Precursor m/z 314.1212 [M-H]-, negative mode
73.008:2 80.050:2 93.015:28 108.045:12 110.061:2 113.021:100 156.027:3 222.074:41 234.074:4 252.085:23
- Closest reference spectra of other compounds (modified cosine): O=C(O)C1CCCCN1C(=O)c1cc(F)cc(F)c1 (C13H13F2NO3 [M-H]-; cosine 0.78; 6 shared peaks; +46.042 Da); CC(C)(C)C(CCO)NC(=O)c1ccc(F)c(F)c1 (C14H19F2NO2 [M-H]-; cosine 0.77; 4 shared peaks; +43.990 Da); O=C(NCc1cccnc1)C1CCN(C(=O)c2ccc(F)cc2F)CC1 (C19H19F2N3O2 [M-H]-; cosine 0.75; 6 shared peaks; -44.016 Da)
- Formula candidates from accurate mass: C15H19F2NO4 (+0.8 ppm), C16H15F2N5 (-3.4 ppm), C16H20F3NS (+5.1 ppm), C8H16F3N7O3 (+5.7 ppm), C13H18F5NO2 (+8.6 ppm); 40 CHNOPSFCl formulas within 10 ppm
- Neutral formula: C15H19F2NO4
- Parent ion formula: C15H18F2NO4-
- What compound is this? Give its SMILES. C1CC(CNC(=O)c2cc(F)cc(F)c2)(OCCO)CCO1
- Which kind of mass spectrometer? Bruker timsTOF Pro 2
- Collision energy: 40 eV
- CCS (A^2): 169.9
